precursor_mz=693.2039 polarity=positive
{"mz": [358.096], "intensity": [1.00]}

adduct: [2M+Na]+
neutral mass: 335.1070
formula: C19H14FN3O2
instrument: Bruker timsTOF Pro 2
collision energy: 20 eV
ccs: 254.4
